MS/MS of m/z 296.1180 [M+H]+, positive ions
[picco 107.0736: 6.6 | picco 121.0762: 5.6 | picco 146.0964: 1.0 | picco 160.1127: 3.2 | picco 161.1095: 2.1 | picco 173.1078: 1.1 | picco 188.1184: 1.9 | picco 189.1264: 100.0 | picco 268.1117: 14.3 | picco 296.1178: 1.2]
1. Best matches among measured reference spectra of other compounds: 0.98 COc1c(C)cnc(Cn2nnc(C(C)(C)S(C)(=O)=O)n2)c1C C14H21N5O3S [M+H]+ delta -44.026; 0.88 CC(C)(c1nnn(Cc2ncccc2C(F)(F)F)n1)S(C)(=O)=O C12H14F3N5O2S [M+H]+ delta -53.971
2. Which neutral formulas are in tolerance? C10H11F2N9 (+0.6 ppm), C12H17N5O2S (+1.4 ppm), C9H15F2N5O4 (+5.1 ppm), C7H17F4N5OS (+5.9 ppm), C6H17ClF3N7O (-9.5 ppm); 29 CHNOPSFCl formulas within 10 ppm
3. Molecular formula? C12H17N5O2S
4. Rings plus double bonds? 7
5. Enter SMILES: Cc1cccnc1Cn1nnc(C(C)(C)S(C)(=O)=O)n1
6. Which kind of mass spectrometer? Bruker timsTOF Pro 2
7. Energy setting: 20 eV
8. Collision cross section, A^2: 162.3
